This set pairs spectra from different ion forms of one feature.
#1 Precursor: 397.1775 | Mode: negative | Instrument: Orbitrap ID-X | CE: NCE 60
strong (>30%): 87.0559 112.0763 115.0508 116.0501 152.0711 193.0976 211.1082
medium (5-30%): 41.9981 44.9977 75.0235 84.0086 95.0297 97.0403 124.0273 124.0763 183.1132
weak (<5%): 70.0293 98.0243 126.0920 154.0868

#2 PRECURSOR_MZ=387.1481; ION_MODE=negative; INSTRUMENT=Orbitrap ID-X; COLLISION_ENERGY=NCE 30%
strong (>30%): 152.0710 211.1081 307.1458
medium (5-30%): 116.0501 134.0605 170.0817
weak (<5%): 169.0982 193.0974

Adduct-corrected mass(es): 352.1793 from 397.1775 as [M+HCOO]-; 352.1787 from 387.1481 as [M+Cl]-.
1. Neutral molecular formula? C18H25FN2O4
2. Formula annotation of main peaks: from the [M+HCOO]- precursor, 211.1082 C10H15N2O3-, 193.0976 C10H13N2O2-, 152.0711 C8H10NO2-, 115.0508 C4H7N2O2-, 112.0763 C6H10NO-
3. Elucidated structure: CC(O)C(NC(=O)C1CCCC1)C(=O)NCC(O)c1ccccc1F
